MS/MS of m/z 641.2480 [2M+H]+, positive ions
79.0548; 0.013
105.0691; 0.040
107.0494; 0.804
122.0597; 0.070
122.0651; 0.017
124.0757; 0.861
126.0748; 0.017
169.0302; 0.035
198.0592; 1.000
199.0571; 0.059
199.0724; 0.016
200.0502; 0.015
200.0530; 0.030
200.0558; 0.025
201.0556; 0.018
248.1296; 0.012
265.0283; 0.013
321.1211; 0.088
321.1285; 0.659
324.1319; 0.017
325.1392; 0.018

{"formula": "C16H20N2O3S", "groups": "phenol; secondary amine; sulfonamide; benzene ring", "smiles": "c1(CNC(C)c2cccc(S(=O)(=O)NC)c2)cccc(O)c1", "instrument": "Bruker timsTOF Pro 2", "collision_energy": "40 eV", "ccs": "233.6"}
